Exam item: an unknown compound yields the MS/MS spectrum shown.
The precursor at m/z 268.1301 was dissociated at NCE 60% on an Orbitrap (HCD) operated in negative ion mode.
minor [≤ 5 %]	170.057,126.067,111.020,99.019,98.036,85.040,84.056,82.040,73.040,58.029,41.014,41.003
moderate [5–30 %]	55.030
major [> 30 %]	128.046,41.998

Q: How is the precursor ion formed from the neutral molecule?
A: [M-H]-
Q: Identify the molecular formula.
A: C12H19N3O4
Q: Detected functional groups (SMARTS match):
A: amide, alcohol
Q: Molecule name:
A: 2-(1-hydroxycyclohexyl)-N-[2-(5-oxo-2,5-dihydro-1,2,4-oxadiazol-3-yl)ethyl]acetamide
Q: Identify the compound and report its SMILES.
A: O=C(CC1(O)CCCCC1)NCCc1nc(=O)o[nH]1
